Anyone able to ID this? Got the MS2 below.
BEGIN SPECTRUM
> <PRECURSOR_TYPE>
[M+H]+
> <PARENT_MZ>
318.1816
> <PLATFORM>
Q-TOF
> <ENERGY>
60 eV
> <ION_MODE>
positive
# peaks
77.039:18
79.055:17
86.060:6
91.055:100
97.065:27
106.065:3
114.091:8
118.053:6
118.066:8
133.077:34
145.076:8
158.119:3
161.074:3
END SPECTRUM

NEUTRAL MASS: 317.1739
PRECURSOR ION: C17H24N3O3+
FRAGMENTS: 133.077 C8H9N2+, 97.065 C6H9O+, 91.055 C7H7+
DIAGNOSTIC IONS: 77.039 = phenyl
FORMULA: C17H23N3O3
RDBE: 8
GROUPS: alcohol; tertiary amine; benzene ring
SMILES: Cc1cccc(-c2noc(CN(C)C3(CO)CCOCC3)n2)c1
